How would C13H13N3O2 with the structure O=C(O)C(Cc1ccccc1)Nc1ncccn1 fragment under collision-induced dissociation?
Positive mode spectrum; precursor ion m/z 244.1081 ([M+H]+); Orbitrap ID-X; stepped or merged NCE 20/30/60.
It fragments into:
       M/Z    rel_int      label
   96.0551          7    C4H6N3+
  103.0537         19      C8H7+
  128.0489          6     C9H6N+
  146.0595          8    C9H8NO+
  169.0757         12
  181.0756          7   C12H9N2+
  198.1023        100  C12H12N3+
  244.1076         12 C13H14N3O2+
